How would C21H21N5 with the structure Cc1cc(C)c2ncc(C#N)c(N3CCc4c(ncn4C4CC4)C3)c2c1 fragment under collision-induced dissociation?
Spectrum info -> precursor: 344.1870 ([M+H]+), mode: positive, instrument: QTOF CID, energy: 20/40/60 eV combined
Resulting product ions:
m_z:81.0448; rel_int:8
m_z:91.0543; rel_int:3
m_z:93.0575; rel_int:3
m_z:94.0527; rel_int:8
m_z:108.0813; rel_int:3
m_z:119.0609; rel_int:3
m_z:135.0923; rel_int:32
m_z:185.1079; rel_int:9
m_z:195.0803; rel_int:5
m_z:210.1029; rel_int:13
m_z:327.1597; rel_int:3
m_z:344.1876; rel_int:100
